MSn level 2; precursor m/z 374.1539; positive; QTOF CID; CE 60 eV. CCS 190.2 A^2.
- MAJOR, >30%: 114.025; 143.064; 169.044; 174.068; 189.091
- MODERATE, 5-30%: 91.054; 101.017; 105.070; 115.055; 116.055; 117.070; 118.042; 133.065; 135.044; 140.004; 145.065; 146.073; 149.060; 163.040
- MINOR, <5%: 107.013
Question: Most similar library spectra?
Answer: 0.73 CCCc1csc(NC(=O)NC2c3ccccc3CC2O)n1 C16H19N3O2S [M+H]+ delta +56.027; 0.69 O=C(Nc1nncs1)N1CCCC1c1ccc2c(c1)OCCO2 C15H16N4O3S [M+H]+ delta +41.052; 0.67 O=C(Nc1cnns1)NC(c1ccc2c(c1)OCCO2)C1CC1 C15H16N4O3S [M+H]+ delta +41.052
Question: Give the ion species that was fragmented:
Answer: [M+H]+
Question: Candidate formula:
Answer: C19H23N3O3S
Question: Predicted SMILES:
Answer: CCCc1csc(NC(=O)N2CCCC2c2ccc3c(c2)OCCO3)n1
Question: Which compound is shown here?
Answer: 2-(2,3-dihydro-1,4-benzodioxin-6-yl)-N-(4-propyl-1,3-thiazol-2-yl)pyrrolidine-1-carboxamide
